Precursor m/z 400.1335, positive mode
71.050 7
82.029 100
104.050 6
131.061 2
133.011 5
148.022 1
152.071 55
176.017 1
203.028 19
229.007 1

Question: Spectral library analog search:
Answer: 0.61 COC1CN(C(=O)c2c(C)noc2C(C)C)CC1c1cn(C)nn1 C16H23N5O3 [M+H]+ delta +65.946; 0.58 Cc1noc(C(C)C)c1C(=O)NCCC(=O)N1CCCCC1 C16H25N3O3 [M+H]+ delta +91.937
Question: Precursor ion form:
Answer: [M+H]+
Question: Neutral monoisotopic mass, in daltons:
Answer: 399.1253
Question: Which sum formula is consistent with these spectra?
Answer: C20H21N3O4S
Question: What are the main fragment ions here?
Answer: 203.028 C10H7N2OS+; 152.071 C8H10NO2+; 104.050 C7H6N+; 82.029 C4H4NO+
Question: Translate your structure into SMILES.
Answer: CCOC(=O)c1sc(NC(=O)c2c(C)noc2C(C)C)nc1-c1ccccc1
Question: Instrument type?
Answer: Bruker timsTOF Pro 2
Question: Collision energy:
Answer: 60 eV
Question: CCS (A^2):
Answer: 201.3
